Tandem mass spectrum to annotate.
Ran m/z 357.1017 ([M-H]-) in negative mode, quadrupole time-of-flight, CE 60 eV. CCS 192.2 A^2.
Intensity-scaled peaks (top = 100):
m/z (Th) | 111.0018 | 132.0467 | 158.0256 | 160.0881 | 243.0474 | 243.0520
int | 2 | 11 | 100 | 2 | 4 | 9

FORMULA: C19H19ClN2O3
GROUPS: amide; benzene ring; morpholine; aryl chloride
SMILES: O=C(Nc1ccc(CC(=O)N2CCOCC2)cc1)c1cccc(Cl)c1
NAME: 3-chloro-N-{4-[2-(morpholin-4-yl)-2-oxoethyl]phenyl}benzamide
